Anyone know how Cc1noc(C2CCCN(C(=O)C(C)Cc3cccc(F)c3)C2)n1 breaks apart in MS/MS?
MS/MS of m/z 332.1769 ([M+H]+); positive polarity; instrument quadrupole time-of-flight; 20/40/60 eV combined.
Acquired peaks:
BEGIN PEAKS
109.0454 | 100 (C7H6F+)
168.1140 | 68
332.1776 | 46 (C18H23FN3O2+)
137.0769 | 22 (C9H10F+)
139.0874 | 17
83.0290 | 4
84.0812 | 2 (C5H10N+)
165.0718 | 2 (C10H10FO+)
END PEAKS
CCS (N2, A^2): 170.7
